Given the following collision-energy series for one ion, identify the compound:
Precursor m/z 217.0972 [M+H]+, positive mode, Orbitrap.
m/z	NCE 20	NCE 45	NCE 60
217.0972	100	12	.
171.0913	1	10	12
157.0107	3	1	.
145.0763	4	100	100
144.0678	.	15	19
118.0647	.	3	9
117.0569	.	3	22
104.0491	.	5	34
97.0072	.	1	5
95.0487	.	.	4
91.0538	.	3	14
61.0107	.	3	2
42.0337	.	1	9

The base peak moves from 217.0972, C12H13N2O2+, at the lowest energy to 145.0763, C9H9N2+, at the highest.
{"fragments": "171.0913 C11H11N2+, 145.0763 C9H9N2+, 144.0678 C9H8N2+", "formula": "C12H12N2O2", "smiles": "CC(C(=O)O)n1ccnc1-c1ccccc1"}
